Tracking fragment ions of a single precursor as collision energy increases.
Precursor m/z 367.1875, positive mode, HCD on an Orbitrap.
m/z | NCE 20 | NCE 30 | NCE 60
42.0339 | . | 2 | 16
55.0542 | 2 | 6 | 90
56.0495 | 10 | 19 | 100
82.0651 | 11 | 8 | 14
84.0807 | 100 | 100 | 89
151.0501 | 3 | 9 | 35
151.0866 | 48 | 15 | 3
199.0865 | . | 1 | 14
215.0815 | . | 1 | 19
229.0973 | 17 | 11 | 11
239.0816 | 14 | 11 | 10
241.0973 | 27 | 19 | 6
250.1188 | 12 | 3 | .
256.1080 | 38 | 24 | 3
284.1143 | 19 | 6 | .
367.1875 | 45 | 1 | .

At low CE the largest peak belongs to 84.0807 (C5H10N+); by high CE, 56.0495 (C3H6N+) is largest.
Adduct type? [M+H]+. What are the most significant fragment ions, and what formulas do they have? 284.1143 C14H14N5O2+, 215.0815 C12H11N2O2+, 199.0865 C12H11N2O+, 84.0807 C5H10N+, 82.0651 C5H8N+, 56.0495 C3H6N+, 55.0542 C4H7+, 42.0339 C2H4N+. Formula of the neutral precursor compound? C19H22N6O2. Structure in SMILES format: Cc1nc(-c2cccc(NC(=O)c3cn(C4CCNCC4)nn3)c2)oc1C.
